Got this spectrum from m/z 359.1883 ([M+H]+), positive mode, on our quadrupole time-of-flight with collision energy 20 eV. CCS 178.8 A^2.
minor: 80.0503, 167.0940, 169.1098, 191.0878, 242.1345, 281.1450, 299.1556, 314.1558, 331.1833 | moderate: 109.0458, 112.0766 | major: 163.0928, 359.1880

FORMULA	C19H23FN4O2
SMILES	COC1CN(C(=O)C2(Cc3cccc(F)c3)CCC2)CC1c1c[nH]nn1
